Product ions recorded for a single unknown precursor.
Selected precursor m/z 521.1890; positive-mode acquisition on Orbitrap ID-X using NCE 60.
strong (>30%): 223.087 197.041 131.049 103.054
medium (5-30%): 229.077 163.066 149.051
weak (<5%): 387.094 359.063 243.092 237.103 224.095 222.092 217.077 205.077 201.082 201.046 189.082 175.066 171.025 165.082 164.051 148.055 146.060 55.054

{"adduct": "[M+H]+", "formula": "C26H27F3N2O6", "name": "Tezacaftor", "smiles": "CC(C)(CO)c1cc2cc(NC(=O)C3(c4ccc5c(c4)OC(F)(F)O5)CC3)c(F)cc2n1CC(O)CO"}
